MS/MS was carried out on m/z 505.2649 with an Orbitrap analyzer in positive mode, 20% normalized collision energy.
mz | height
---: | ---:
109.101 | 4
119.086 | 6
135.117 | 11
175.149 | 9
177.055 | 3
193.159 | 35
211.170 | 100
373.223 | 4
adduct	[M+H]+
formula	C24H40O11
precursor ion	C24H41O11+
fragments	211.170 C13H23O2+; 193.159 C13H21O+; 175.149 C13H19+; 135.117 C10H15+; 119.086 C9H11+
name	2-Cyclohexen-1-one, 3,5,5-trimethyl-4-(3-((6-O-beta-D-xylopyranosyl-beta-D-glucopyranosyl)oxy)butyl)-
smiles	CC1=CC(=O)CC(C)(C)C1CCC(C)OC1OC(COC2OCC(O)C(O)C2O)C(O)C(O)C1O
main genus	Salacia
